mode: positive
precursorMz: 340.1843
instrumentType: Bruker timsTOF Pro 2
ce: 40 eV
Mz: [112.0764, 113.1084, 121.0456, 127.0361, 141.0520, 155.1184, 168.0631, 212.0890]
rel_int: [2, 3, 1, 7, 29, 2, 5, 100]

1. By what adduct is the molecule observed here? [M+H]+
2. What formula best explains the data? C17H23F2N3O2
3. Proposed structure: CC(=O)N1CCN(CCNC(=O)CCc2cccc(F)c2F)CC1
4. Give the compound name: N-[2-(4-acetylpiperazin-1-yl)ethyl]-3-(2,3-difluorophenyl)propanamide
